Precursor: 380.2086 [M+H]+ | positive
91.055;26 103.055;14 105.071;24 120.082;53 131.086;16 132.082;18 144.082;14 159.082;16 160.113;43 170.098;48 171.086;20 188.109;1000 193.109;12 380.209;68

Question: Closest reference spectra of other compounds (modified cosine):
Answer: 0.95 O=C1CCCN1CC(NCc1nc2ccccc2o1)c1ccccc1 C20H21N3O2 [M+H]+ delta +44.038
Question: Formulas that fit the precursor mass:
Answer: C21H25N5O2 (+1.3 ppm), C13H26F5N5O2 (+1.7 ppm), C13H29F4N5OS (-4.1 ppm); 43 CHNOPSFCl formulas within 10 ppm
Question: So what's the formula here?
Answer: C21H25N5O2
Question: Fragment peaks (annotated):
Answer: 188.109 C12H14NO+, 170.098 C12H12N+, 120.082 C8H10N+
Question: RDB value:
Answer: 12
Question: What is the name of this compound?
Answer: 1-[2-({[3-(1,5-dimethyl-1H-pyrazol-4-yl)-1,2-oxazol-5-yl]methyl}amino)-2-phenylethyl]pyrrolidin-2-one
Question: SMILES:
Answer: Cc1c(-c2cc(CNC(CN3CCCC3=O)c3ccccc3)on2)cnn1C
Question: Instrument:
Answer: Bruker timsTOF Pro 2
Question: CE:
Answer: 20/40/60 eV combined
Question: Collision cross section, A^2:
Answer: 196.6
